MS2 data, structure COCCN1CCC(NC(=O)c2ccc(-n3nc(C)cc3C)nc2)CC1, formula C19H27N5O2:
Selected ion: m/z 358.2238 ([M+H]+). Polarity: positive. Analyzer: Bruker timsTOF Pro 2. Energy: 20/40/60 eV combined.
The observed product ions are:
TALL: 95.0607 / 200.0824 / 358.2248
MEDIUM: 142.1231
SHORT: 84.0808 / 88.0759 / 110.0967 / 283.1564
Collision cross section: 197.6
